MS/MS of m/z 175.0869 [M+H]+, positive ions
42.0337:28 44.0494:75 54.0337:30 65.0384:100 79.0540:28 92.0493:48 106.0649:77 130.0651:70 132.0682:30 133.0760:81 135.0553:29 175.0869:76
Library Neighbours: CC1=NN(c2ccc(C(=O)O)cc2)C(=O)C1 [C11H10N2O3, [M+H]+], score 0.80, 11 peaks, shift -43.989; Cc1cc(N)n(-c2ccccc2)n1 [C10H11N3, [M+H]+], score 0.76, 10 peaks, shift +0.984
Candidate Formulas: C10H10N2O (+1.8 ppm), C7H11FN2O2 (-4.8 ppm)
Formula: C10H10N2O
Np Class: Alkaloids / Anthranilic acid alkaloids
Smiles: CC1=NN(c2ccccc2)C(=O)C1
Name: edaravone
Instrument: Orbitrap ID-X
Collision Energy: NCE 45
